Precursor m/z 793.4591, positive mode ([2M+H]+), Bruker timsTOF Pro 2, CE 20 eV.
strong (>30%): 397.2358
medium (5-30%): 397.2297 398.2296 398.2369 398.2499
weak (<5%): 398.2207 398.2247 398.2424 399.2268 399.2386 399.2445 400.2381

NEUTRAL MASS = 396.2274
FORMULA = C21H28N6O2
FRAGMENTS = 397.2358 C21H29N6O2+
